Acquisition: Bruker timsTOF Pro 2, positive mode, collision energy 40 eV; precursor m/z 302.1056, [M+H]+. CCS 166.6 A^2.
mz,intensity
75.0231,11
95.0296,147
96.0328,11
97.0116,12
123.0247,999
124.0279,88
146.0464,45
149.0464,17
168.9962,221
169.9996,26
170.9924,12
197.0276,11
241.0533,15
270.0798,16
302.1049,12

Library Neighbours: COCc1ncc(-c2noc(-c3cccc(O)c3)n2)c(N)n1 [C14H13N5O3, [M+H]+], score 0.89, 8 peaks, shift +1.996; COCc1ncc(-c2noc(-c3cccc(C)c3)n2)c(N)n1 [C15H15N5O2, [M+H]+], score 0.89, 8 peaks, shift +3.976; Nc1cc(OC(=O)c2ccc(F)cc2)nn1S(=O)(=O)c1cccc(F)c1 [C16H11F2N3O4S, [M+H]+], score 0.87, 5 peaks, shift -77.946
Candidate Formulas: C13H19NO5S (-0.2 ppm), C14H12FN5O2 (+2.7 ppm), C10H21Cl2N3O3 (+7.7 ppm), C12H22Cl2FNO2 (-9.4 ppm); 36 CHNOPSFCl formulas within 10 ppm
Formula: C14H12FN5O2
Fragments: 146.0464 C6H4N5+, 95.0296 C6H4F+
Rdbe: 11
Smiles: COCc1ncc(-c2noc(-c3ccc(F)cc3)n2)c(N)n1
